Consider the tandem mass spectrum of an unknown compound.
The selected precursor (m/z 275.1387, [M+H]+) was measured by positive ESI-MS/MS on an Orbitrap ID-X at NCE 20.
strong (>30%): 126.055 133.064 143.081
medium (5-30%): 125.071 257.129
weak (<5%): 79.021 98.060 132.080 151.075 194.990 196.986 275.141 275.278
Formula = C15H18N2O3
Rdbe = 8
Smiles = O=C1CC(C(=O)NC2c3ccccc3CC2O)CCN1
